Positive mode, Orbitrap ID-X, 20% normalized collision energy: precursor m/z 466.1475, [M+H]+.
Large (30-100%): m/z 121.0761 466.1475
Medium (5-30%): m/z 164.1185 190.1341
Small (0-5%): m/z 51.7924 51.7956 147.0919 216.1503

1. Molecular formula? C21H27N3O5S2
2. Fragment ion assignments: 190.1341 C11H16N3+; 164.1185 C9H14N3+; 147.0919 C9H11N2+; 121.0761 C7H9N2+
3. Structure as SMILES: CCOc1ccc(S(=O)(=O)C2CS(=O)(=O)CC2N2CCN(c3ccccn3)CC2)cc1
